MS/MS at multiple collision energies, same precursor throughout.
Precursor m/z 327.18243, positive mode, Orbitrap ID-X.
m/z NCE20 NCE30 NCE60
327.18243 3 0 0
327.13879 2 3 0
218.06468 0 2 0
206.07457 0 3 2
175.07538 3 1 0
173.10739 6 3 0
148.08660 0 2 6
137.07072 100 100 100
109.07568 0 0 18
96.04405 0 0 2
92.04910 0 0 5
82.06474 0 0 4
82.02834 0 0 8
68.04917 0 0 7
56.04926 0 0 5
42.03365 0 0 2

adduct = [M+H]+
fragments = 137.07072 C7H9N2O+; 109.07568 C6H9N2+
formula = C18H22N4O2
smiles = CCc1nn(C)cc1C(=O)NC1CCC(=O)NC1c1ccccc1
name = rac-3-ethyl-1-methyl-N-[(2R,3S)-6-oxo-2-phenylpiperidin-3-yl]-1H-pyrazole-4-carboxamide
